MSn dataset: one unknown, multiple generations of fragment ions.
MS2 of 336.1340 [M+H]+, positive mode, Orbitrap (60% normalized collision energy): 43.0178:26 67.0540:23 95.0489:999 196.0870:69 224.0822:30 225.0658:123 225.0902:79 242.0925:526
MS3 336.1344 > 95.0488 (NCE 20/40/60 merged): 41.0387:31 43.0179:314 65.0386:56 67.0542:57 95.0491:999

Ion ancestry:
C19H18N3O3+ -(C13H11N3O2)-> C6H7O+
Question: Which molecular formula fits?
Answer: C19H17N3O3
Question: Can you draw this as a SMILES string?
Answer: Cc1ccc(CNc2ncnc3ccc(-c4ccc(CO)o4)cc23)o1
